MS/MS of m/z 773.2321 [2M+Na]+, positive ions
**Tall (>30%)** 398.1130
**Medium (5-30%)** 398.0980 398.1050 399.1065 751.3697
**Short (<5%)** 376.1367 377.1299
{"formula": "C21H17N3O4", "instrument": "Bruker timsTOF Pro 2", "collision_energy": "20 eV"}
